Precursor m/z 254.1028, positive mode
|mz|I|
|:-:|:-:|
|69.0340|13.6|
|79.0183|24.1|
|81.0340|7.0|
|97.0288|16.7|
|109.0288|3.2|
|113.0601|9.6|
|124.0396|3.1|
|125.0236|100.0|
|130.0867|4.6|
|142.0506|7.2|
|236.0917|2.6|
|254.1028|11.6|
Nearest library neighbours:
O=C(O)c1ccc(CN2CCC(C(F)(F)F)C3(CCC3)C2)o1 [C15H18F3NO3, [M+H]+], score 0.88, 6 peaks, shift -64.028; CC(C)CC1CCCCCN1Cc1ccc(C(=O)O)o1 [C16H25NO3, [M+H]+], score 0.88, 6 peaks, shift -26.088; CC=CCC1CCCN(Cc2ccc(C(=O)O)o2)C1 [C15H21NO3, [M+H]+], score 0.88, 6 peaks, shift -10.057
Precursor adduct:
[M+H]+
Formula:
C12H15NO5
Key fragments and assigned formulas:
142.0506 C6H8NO3+, 130.0867 C6H12NO2+, 125.0236 C6H5O3+, 113.0601 C6H9O2+, 97.0288 C5H5O2+, 81.0340 C5H5O+, 79.0183 C5H3O+, 69.0340 C4H5O+
Which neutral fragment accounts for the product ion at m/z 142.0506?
C6H8O2
Degree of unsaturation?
6
Can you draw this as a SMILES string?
O=C(CC1CCOC1)NCc1ccc(C(=O)O)o1
Instrument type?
Bruker timsTOF Pro 2
CE:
20/40/60 eV combined
CCS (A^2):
152.4
